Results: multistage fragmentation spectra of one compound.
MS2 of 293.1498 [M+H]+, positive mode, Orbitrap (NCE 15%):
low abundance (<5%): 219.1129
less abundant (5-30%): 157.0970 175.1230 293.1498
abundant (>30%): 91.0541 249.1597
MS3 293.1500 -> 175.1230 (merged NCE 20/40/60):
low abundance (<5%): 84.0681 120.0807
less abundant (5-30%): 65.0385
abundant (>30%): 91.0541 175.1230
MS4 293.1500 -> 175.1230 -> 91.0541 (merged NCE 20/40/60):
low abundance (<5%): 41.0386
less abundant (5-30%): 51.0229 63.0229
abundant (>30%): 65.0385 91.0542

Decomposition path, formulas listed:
C15H21N2O4+ -(C4H6O4)-> C11H15N2+ -(C4H8N2)-> C7H7+
What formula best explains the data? C15H20N2O4. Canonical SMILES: O(Cc1ccccc1)C(=O)N1CCNCC1C(=O)OCC. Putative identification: 1-Benzyl 2-ethyl piperazine-1,2-dicarboxylate.
